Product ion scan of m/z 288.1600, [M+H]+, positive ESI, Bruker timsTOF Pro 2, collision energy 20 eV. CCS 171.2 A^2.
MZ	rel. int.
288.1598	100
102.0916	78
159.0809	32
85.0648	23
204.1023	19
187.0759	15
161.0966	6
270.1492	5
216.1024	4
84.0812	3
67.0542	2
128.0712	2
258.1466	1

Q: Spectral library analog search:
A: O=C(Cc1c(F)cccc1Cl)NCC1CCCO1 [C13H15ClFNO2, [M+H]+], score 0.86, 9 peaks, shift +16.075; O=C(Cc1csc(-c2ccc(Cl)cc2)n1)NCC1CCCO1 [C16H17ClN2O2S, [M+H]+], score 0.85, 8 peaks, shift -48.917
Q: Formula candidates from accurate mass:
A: C9H23ClFN5O2 (+1.0 ppm), C17H21NO3 (+2.0 ppm), C11H22N5O2P (+5.6 ppm), C10H18FN7O2 (+7.4 ppm); 16 CHNOPSFCl formulas within 10 ppm
Q: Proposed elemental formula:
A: C17H21NO3
Q: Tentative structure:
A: Cc1ccc2c(CC(=O)NCC3CCCO3)coc2c1C
